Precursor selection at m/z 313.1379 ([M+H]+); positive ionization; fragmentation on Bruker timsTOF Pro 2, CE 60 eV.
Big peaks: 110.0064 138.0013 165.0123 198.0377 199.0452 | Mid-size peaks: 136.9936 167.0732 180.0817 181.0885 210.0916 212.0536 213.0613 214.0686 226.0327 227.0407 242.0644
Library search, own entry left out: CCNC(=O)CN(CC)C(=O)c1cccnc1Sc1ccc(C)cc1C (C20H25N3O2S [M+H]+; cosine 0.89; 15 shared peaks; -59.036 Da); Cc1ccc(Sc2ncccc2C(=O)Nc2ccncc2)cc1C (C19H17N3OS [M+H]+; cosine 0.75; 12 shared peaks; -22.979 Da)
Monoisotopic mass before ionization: 312.1296
So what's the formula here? C18H20N2OS
Which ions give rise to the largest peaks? 227.0407 C13H9NOS+; 214.0686 C13H12NS+; 213.0613 C13H11NS+; 199.0452 C12H9NS+; 198.0377 C12H8NS+; 165.0123 C7H5N2OS+; 138.0013 C6H4NOS+; 110.0064 C5H4NS+
SMILES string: Cc1ccc(C)cc1Sc1ncccc1C(=O)N1CCCC1
